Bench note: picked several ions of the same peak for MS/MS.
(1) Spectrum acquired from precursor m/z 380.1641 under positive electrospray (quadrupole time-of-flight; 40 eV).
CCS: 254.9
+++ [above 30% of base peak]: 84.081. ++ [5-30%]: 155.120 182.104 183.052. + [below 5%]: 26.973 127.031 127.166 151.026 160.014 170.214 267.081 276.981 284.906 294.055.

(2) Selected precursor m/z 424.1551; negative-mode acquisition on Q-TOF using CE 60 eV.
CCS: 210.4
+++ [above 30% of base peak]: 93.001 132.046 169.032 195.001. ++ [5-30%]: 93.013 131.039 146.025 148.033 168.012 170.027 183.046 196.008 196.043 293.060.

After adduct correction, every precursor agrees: 379.1568 from 380.1641 as [M+H]+; 379.1569 from 424.1551 as [M+HCOO]-.
formula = C18H25N3O4S
fragments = from the [M+H]+ precursor, 267.081 C12H15N2O3S+; 182.104 C9H14N2O2+; 84.081 C5H10N+
smiles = CCS(=O)(=O)c1cccc(CNC(=O)NC2CCN(C3CCC3)C2=O)c1
name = 3-(1-cyclobutyl-2-oxopyrrolidin-3-yl)-1-{[3-(ethanesulfonyl)phenyl]methyl}urea
